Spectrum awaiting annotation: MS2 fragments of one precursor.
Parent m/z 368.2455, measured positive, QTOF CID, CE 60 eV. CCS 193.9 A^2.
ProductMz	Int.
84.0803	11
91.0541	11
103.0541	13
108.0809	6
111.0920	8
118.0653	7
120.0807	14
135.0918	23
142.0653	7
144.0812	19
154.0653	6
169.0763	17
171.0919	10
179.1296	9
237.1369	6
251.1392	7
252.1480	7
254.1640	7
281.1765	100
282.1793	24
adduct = [M+H]+
formula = C21H29N5O
smiles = c1ccc(C(CNc2cc(N3CCCCC3)ncn2)N2CCOCC2)cc1
